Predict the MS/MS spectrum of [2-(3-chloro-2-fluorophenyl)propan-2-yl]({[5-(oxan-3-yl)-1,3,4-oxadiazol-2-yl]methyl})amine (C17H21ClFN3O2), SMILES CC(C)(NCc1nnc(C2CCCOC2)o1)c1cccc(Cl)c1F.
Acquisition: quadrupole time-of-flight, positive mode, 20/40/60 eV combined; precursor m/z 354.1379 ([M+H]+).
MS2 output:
strong (>30%): 155.082 [C7H11N2O2+] 143.008 171.038 [C9H9ClF+] 184.109 [C8H14N3O2+]
medium (5-30%): 354.140 [C17H22ClFN3O2+] 137.073 200.084 200.061
weak (<5%): 127.088 [C6H11N2O+] 125.070 137.069 200.068
CCS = 202.8
